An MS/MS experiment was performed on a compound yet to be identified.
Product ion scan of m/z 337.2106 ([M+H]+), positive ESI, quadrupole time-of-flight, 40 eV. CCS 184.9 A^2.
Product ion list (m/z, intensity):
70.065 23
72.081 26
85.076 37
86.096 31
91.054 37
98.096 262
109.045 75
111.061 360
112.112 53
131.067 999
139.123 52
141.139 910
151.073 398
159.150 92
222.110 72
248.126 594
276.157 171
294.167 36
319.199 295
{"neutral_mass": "336.2025", "fragments": "319.199 C16H26F3N2O+, 276.157 C14H21F3NO+, 248.126 C12H17F3NO+, 151.073 C7H10F3+, 141.139 C8H17N2+, 131.067 C7H9F2+, 111.061 C7H8F+, 98.096 C6H12N+", "formula": "C16H27F3N2O2", "rdbe": "3", "groups": "amide; alcohol; tertiary amine; piperazine; trifluoromethyl", "name": "2-methyl-1-{4-[3-(trifluoromethyl)cyclohexanecarbonyl]piperazin-1-yl}propan-2-ol", "smiles": "CC(C)(O)CN1CCN(C(=O)C2CCCC(C(F)(F)F)C2)CC1"}
